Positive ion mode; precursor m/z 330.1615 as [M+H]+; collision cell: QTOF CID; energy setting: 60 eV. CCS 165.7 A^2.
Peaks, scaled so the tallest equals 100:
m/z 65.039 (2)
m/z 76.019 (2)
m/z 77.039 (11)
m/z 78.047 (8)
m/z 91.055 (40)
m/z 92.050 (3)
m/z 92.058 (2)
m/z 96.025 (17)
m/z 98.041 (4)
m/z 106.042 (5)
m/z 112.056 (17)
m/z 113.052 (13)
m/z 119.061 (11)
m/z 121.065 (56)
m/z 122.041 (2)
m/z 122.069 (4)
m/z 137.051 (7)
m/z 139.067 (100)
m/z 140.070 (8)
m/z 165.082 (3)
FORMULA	C18H20FN3O2
GROUPS	amide; methoxy; benzene ring; pyridine; piperazine; aryl fluoride
SMILES	c1ccc(F)c(N2CCN(C(=O)Cc3cccc(OC)c3)CC2)n1
